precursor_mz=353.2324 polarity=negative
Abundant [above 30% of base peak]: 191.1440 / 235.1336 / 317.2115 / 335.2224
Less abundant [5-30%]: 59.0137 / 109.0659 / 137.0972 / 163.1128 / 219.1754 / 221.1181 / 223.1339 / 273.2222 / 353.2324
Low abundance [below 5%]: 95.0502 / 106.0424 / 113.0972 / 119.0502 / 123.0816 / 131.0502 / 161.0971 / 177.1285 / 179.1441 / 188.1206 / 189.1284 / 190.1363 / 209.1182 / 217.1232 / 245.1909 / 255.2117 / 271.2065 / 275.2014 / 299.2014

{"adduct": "[M-H]-", "candidate_formulas": "C15H35ClN4O3 (-0.3 ppm), C20H34O5 (-2.7 ppm), C16H30F4N4 (-2.8 ppm), C18H33F3O3 (+4.2 ppm); 12 CHNOPSFCl formulas within 5 ppm", "formula": "C20H34O5", "precursor_ion": "C20H33O5-", "fragments": "335.2224 C20H31O4-; 317.2115 C20H29O3-; 273.2222 C19H29O-; 235.1336 C14H19O3-; 223.1339 C13H19O3-; 191.1440 C13H19O-; 137.0972 C9H13O-; 109.0659 C7H9O-", "class": "Fatty Acyls", "name": "alprostadil", "smiles": "CCCCCC(O)C=CC1C(O)CC(=O)C1CCCCCCC(=O)O", "reported_from": "Larix sibirica, Homo sapiens", "instrument": "Orbitrap ID-X, MSn scans merged into one pseudo-MS2", "collision_energy": "NCE 15/20/40/60 merged"}
